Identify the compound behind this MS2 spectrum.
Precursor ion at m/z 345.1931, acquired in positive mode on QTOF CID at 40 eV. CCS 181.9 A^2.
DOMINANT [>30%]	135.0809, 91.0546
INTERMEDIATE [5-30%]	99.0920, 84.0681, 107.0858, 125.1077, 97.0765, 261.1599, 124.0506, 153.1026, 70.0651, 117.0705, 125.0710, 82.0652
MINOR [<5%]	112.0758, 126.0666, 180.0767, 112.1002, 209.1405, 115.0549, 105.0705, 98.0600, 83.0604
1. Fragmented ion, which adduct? [M+H]+
2. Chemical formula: C18H24N4O3
3. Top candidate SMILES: Cc1cccc(OC(C)C(=O)N2CCN(Cc3noc(C)n3)CC2)c1
